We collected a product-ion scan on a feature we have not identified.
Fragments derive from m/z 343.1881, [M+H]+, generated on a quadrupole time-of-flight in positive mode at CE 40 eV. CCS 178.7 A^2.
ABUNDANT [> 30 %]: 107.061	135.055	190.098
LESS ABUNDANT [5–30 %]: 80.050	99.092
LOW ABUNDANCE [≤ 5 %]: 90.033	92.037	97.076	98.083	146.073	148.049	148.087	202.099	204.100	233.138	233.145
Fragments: 190.098 C10H12N3O+, 135.055 C7H7N2O+, 107.061 C6H7N2+, 99.092 C5H11N2+, 80.050 C5H6N+
Formula: C17H22N6O2
Rdbe: 10
Groups: amide; tertiary amine; piperazine; pyrazole
Smiles: CN1CCN(C(=O)c2c[nH]nc2C2CC2)CC1c1nc(C2CC2)no1
Name: 2-(3-cyclopropyl-1,2,4-oxadiazol-5-yl)-4-(3-cyclopropyl-1H-pyrazole-4-carbonyl)-1-methylpiperazine
